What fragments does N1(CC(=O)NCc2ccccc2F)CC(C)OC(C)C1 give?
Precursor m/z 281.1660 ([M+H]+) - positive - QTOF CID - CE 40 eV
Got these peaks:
128.107:100[C7H14NO+] 110.097:17[C7H12N+] 70.065:15[C4H8N+] 109.045:15[C7H6F+] 71.073:5[C4H9N+] 86.060:5[C4H8NO+] 84.081:4[C5H10N+] 98.097:3[C6H12N+]
CCS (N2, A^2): 169.5
